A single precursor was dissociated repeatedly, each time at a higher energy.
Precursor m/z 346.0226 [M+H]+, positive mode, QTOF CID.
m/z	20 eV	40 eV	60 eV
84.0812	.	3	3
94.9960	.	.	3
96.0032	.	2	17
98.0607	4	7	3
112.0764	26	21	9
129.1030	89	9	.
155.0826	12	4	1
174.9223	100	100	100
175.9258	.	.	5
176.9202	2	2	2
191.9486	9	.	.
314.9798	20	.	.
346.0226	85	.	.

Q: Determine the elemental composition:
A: C12H16BrN3O2S
Q: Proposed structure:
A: CN1CC(NC(=O)NCc2ccsc2Br)CCC1=O
